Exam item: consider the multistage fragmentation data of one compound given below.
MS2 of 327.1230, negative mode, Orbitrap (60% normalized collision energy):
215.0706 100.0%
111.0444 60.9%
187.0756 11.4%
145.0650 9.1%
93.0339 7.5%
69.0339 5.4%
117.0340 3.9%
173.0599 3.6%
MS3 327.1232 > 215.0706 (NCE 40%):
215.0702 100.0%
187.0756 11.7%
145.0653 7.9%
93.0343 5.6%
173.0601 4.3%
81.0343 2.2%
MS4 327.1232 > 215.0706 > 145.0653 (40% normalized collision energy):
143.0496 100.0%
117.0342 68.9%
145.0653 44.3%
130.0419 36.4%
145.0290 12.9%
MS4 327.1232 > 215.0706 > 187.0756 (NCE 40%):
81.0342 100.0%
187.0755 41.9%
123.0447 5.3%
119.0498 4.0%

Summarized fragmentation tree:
C19H19O5- -(C6H8O2)-> C13H11O3- -(C3H2O2)-> C10H9O-
C19H19O5- -(C6H8O2)-> C13H11O3- -(CO)-> C12H11O2-
- What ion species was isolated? [M-H]-
- What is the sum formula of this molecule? C19H20O5
- Resolved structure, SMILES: O=C1CCCC(O)=C1C(C1=C(O)CCCC1=O)c1ccc(O)cc1
